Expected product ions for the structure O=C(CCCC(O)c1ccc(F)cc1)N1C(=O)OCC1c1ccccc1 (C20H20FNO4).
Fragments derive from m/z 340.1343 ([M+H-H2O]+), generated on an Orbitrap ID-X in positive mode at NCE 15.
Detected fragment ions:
strong (>30%): 164.0704 [C9H10NO2+]
medium (5-30%): 120.0806 [C8H10N+] 135.0603 [C9H8F+] 218.0813 [C12H12NO3+] 340.1340 [C20H19FNO3+]
weak (<5%): 109.0447 [C7H6F+] 146.0599 [C9H8NO+] 177.0706 [C11H10FO+]
